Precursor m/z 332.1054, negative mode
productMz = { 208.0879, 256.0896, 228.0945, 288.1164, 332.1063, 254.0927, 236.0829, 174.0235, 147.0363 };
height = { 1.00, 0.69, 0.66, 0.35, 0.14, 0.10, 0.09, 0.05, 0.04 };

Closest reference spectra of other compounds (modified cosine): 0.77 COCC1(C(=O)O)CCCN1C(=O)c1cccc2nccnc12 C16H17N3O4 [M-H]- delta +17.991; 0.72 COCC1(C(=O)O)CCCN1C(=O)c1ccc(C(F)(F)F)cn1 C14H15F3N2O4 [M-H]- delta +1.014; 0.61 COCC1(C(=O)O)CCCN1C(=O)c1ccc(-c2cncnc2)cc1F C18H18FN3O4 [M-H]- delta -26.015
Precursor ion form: [M-H]-
Formula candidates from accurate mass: C16H16FN3O4 (+0.6 ppm), C10H17FN7O3P (+3.7 ppm), C13H23ClF3NOS (-4.3 ppm), C11H22F3N3OS2 (-8.9 ppm); 69 CHNOPSFCl formulas within 10 ppm
What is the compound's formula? C16H16FN3O4
Main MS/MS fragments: 288.1164 C15H15FN3O2-, 256.0896 C14H11FN3O-, 254.0927 C14H12N3O2-, 236.0829 C14H10N3O-, 228.0945 C13H11FN3-
Name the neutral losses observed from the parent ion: CO2 (carbon dioxide) to 288.1164
Candidate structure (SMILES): COCC1(C(=O)O)CCCN1C(=O)c1cc(F)cc2nccnc12
Instrument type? Bruker timsTOF Pro 2
Energy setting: 20 eV
CCS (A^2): 171.5
